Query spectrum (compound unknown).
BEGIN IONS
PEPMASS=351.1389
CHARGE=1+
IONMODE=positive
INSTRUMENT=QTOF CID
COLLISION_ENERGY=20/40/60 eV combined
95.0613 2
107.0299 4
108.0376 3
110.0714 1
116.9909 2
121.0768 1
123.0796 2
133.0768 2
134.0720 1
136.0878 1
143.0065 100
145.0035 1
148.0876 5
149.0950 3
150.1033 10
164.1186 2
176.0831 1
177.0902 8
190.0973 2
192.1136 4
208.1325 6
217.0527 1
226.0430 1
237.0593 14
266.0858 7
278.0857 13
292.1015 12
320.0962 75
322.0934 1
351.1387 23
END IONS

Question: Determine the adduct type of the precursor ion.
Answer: [M+H]+
Question: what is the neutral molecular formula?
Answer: C17H20ClFN4O
Question: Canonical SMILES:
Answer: CN1C(=O)CCC(NCc2cc(Cl)ccc2F)C1c1ccnn1C
